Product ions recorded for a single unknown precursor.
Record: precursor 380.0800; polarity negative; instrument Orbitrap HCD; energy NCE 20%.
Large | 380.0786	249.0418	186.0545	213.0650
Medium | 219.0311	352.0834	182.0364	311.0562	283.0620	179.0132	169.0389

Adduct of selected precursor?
[M-H]-
The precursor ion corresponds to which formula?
C20H15ClN3O3-
Base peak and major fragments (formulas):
249.0418 C12H10ClN2O2-; 213.0650 C12H9N2O2-; 186.0545 C11H8NO2-
Assignment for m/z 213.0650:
C12H9N2O2-
Precursor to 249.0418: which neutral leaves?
C8H5NO
So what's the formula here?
C20H16ClN3O3
Which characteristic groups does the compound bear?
imide, ketone, aniline nitrogen, benzene ring, aryl chloride
Deduced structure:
Clc1cccc(N2N=C(C(C)=O)C3C(=O)N(c4ccccc4)C(=O)C32)c1C
